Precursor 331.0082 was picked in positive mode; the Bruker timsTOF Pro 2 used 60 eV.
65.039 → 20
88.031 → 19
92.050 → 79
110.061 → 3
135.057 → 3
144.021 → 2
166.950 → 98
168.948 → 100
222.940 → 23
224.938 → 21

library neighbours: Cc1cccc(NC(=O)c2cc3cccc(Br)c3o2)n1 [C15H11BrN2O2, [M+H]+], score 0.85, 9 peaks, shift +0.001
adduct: [M+H]+
formula: C15H11BrN2O2
name: 5-bromo-N-(6-methylpyridin-2-yl)-1-benzofuran-2-carboxamide
smiles: Cc1cccc(NC(=O)c2cc3cc(Br)ccc3o2)n1
